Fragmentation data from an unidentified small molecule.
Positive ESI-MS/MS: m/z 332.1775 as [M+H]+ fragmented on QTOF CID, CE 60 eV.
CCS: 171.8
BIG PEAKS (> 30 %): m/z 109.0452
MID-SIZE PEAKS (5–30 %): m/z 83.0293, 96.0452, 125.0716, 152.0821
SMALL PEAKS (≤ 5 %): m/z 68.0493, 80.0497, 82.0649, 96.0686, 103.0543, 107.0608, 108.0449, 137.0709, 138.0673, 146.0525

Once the [M+H]+ adduct is accounted for, M = 332.1775 - 1.0073 = 331.1702 Da.
37 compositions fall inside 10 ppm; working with C18H22FN3O2 (+1.9 ppm; RDBE 9).
Annotated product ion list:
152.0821 C7H10N3O+, loss of C11H13FO
146.0525 C10H7F+, loss of C8H16N3O2
137.0709 C7H9N2O+, loss of C11H14FNO
109.0452 C7H6F+, loss of C11H17N3O2; fluorobenzyl
82.0649 C5H8N+, loss of C13H15FN2O2
80.0497 C5H6N+, loss of C13H17FN2O2
Pieces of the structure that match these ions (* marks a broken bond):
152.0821 *N1CCc2c(O)nn(C)c2C1
137.0709 *CCc1c(O)nn(C)c1C*
109.0452 *Cc1cccc(F)c1
Compound: 4-(3-fluorophenyl)-1-{3-hydroxy-1-methyl-1H,4H,5H,6H,7H-pyrazolo[3,4-c]pyridin-6-yl}-3-methylbutan-1-one. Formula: C18H22FN3O2. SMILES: CC(CC(=O)N1CCc2c(O)nn(C)c2C1)Cc1cccc(F)c1.
Some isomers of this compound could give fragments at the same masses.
